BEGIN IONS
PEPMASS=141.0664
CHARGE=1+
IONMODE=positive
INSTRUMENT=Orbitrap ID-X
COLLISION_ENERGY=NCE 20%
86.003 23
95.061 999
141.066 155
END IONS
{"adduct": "[M+H]+", "formula": "C6H8N2O2", "fragments": "95.061 C5H7N2+", "rdbe": "4", "smiles": "CC(C(=O)O)n1cccn1"}
